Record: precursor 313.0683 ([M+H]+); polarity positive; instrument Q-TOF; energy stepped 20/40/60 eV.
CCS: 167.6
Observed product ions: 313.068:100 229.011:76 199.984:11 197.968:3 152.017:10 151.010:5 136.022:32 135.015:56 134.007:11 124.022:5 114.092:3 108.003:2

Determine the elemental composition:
C13H16N2O3S2
Predicted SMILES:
CN(C1(CO)CCC1)S(=O)(=O)c1cnc2ccsc2c1
Q: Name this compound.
N-[1-(hydroxymethyl)cyclobutyl]-N-methylthieno[3,2-b]pyridine-6-sulfonamide
